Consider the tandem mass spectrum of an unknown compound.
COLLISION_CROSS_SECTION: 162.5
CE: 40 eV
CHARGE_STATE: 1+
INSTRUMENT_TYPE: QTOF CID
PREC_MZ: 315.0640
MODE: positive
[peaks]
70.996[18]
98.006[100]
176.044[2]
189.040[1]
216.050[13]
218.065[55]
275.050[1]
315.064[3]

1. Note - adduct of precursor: [M+H]+
2. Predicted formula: C11H9F3N6S
3. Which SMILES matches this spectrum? CN(Cc1cscn1)c1cc(C(F)(F)F)nc2ncnn12
4. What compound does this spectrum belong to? N-methyl-N-[(1,3-thiazol-4-yl)methyl]-5-(trifluoromethyl)-[1,2,4]triazolo[1,5-a]pyrimidin-7-amine
